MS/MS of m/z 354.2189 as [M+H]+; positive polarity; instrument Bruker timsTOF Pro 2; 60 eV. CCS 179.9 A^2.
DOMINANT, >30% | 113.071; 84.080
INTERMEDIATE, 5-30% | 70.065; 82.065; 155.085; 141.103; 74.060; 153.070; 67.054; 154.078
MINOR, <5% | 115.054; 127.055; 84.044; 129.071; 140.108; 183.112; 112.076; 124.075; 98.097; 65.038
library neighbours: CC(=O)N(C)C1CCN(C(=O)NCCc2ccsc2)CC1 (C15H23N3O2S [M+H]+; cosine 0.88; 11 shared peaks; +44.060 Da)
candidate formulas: C21H27N3O2 (+3.7 ppm), C11H25F2N9O2 (+4.8 ppm), C18H31N3O2S (-5.9 ppm), C16H25F2N7 (-6.6 ppm), C11H31N9S2 (-7.8 ppm); 30 CHNOPSFCl formulas within 10 ppm
formula: C21H27N3O2
diagnostic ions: 84.080 = tetrahydropyridinium (piperidine type)
smiles: CC(=O)N(C)C1CCN(C(=O)NCCc2cccc3ccccc23)CC1
name: 4-(N-methylacetamido)-N-[2-(naphthalen-1-yl)ethyl]piperidine-1-carboxamide
